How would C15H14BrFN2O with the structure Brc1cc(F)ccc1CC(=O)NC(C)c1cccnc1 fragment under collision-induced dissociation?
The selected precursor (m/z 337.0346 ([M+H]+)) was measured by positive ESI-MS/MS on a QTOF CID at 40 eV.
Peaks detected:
78.0352[4]
79.0547[7]
80.0504[5]
82.0661[4]
106.0656[100] [C7H8N+]
107.0629[24]
107.0741[6]
121.0761[16] [C7H9N2+]
123.0921[42] [C7H11N2+]
124.0763[3]
132.0676[6] [C8H8N2+]
186.9557[54] [C7H5BrF+]
225.0804[5] [C14H10FN2+]
243.0925[4] [C14H12FN2O+]
337.0352[16] [C15H15BrFN2O+]
